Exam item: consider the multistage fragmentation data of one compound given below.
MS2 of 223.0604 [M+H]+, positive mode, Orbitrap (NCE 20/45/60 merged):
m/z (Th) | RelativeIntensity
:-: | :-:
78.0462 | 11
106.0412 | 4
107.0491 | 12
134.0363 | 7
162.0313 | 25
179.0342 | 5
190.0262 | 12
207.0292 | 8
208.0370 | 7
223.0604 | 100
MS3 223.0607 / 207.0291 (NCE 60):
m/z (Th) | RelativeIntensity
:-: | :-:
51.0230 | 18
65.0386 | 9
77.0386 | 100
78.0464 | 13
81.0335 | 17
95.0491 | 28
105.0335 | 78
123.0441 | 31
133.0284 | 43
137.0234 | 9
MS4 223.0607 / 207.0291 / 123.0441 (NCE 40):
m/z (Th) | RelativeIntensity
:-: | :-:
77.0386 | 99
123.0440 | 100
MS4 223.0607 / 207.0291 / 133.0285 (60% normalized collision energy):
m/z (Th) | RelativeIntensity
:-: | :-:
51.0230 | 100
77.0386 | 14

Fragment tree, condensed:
C11H11O5+, minus CH4 gives C10H7O5+, minus C2H2O3 gives C8H5O2+
formula	C11H10O5
np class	Shikimates and Phenylpropanoids > Coumarins
smiles	COc1cc2ccc(=O)oc2c(O)c1OC
name	Fraxidin
reported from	Saposhnikovia divaricata, Salsola laricifolia and 9 more
